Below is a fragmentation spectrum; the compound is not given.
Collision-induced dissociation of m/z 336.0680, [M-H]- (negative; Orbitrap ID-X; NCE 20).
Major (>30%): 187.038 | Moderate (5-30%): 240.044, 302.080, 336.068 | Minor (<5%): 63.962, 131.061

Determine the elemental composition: C14H16ClN5OS. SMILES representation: Cc1ccc(NC(=S)NNC(=O)c2c(Cl)c(C)nn2C)cc1. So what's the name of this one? 2-[(4-chloro-1,3-dimethyl-1H-pyrazol-5-yl)carbonyl]-N-(4-methylphenyl)hydrazinecarbothioamide.
